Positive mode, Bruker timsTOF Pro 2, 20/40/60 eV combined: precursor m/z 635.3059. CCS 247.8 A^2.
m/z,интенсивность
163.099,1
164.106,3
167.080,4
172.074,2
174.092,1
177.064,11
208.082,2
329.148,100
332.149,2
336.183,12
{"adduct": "[2M+Na]+", "neutral_mass": "306.1580", "formula": "C16H22N2O4", "precursor_ion": "C32H44N4NaO8+", "smiles": "COC1CC(C(N)=O)N(C(=O)COc2cc(C)ccc2C)C1"}
